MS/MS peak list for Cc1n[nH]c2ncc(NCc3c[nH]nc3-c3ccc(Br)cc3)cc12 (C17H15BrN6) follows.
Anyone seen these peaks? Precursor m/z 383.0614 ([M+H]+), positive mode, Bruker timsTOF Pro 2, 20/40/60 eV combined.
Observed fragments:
1) 121.063: 18
2) 129.058: 19
3) 148.075: 45 [C7H8N4+]
4) 149.083: 100 [C7H9N4+]
5) 155.061: 14 [C10H7N2+]
6) 156.069: 43 [C10H8N2+]
7) 161.083: 20 [C8H9N4+]
8) 383.062: 66 [C17H16BrN6+]
